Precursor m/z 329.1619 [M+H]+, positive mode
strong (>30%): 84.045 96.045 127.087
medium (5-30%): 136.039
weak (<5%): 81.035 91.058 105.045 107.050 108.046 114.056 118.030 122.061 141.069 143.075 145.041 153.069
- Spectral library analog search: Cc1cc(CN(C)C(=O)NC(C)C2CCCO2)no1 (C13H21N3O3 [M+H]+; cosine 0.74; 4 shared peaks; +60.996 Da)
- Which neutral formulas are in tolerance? C17H20N4O3 (+3.3 ppm), C9H25ClN8OS (-4.4 ppm), C12H18F2N8O (-7.7 ppm); 43 CHNOPSFCl formulas within 10 ppm
- Which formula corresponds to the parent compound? C17H20N4O3
- Key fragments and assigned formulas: 136.039 C7H6NO2+; 127.087 C6H11N2O+; 108.046 C6H6NO+; 96.045 C5H6NO+; 84.045 C4H6NO+
- Fragment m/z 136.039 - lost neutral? C10H15N3O
- Can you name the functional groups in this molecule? nitrile; urea; benzene ring
- Which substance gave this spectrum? 1-[3-(3-cyanopropoxy)phenyl]-3-methyl-3-[(5-methyl-1,2-oxazol-3-yl)methyl]urea
- Write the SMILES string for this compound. Cc1cc(CN(C)C(=O)Nc2cccc(OCCCC#N)c2)no1
- Which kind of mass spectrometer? Bruker timsTOF Pro 2
- Energy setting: 60 eV
- CCS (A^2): 176.8
